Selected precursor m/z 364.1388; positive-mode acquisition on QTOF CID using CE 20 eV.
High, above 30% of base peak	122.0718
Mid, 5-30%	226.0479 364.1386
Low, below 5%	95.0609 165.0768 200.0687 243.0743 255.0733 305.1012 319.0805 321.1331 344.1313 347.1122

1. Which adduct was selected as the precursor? [M+H]+
2. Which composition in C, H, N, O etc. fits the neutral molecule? C17H16F3N5O
3. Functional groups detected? amide; benzene ring; indole; trifluoromethyl
4. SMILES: Cn1c(C(=O)NC2(c3nnc[nH]3)CCC2)cc2cc(C(F)(F)F)ccc21
5. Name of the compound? 1-methyl-N-[1-(4H-1,2,4-triazol-3-yl)cyclobutyl]-5-(trifluoromethyl)-1H-indole-2-carboxamide
